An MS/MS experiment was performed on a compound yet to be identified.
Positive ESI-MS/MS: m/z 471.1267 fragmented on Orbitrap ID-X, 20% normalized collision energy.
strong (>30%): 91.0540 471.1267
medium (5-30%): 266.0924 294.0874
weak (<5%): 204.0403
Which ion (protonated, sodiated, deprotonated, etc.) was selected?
[M+H]+
Monoisotopic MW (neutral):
470.1202
Precursor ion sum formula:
C23H18F3N4O4+
Major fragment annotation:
294.0874 C16H12N3O3+, 266.0924 C15H12N3O2+, 204.0403 C9H6N3O3+, 91.0540 C7H7+
What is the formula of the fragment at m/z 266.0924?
C15H12N3O2+
Seeing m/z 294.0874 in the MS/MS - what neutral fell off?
C7H6F3NO
Anything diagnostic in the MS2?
91.0540 = benzyl/tropylium
Proposed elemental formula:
C23H17F3N4O4
Sum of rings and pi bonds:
16
Functional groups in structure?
amide; benzene ring; pyridine; pyrimidine; trifluoromethyl
Propose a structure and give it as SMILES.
O=C(Cn1c(=O)n(Cc2ccccc2)c(=O)c2ncccc21)Nc1ccc(OC(F)(F)F)cc1
Molecule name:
2-{3-benzyl-2,4-dioxo-1H,2H,3H,4H-pyrido[3,2-d]pyrimidin-1-yl}-N-[4-(trifluoromethoxy)phenyl]acetamide
